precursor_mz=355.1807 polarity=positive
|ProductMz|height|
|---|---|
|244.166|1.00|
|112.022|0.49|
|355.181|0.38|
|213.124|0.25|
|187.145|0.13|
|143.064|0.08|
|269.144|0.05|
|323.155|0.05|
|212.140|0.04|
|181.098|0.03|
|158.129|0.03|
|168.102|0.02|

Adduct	[M+H]+
Neutral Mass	354.1726
Candidate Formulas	C24H22N2O (+0.6 ppm), C16H26N4O3S (+2.4 ppm), C21H26N2OS (-8.9 ppm); 49 CHNOPSFCl formulas within 10 ppm
Formula	C16H26N4O3S
Fragments	323.155 C15H23N4O2S+, 269.144 C12H21N4OS+, 244.166 C11H22N3O3+, 213.124 C10H17N2O3+, 212.140 C10H18N3O2+, 187.145 C9H19N2O2+, 143.064 C6H11N2S+, 112.022 C5H6NS+
Neutral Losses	CH4O (methanol) to 323.155
Groups	amide, methoxy, urea, piperidine, thiazole
Smiles	C(COC)C(=O)N1CCC(NC(=O)N(C)Cc2cnc(C)s2)CC1
Instrument	Bruker timsTOF Pro 2
Collision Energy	20 eV
Ccs	173.2
